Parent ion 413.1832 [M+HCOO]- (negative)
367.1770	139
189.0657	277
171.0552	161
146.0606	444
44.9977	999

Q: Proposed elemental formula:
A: C20H24N4O3
Q: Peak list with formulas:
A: 367.1770 C20H23N4O3-; 146.0606 C9H8NO-
Q: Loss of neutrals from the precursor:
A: CH2O2 (formic acid from the adduct) to 367.1770
Q: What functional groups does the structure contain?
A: amide; lactam; benzene ring; imidazole
Q: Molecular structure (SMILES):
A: CCn1ccnc1C1OCCCC1NC(=O)c1ccc2c(c1)CCC(=O)N2
Q: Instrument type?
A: Orbitrap ID-X
Q: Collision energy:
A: NCE 60
